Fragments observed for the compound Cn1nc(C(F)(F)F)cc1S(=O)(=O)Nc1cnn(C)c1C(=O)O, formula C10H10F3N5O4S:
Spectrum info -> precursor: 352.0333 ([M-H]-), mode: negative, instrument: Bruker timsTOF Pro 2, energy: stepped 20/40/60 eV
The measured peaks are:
68.995 3 CF3-
79.029 5 C4H3N2-
149.033 28 C5H4F3N2-
212.994 11
229.058 3
308.044 100 C9H9F3N5O2S-
352.033 17 C10H9F3N5O4S-
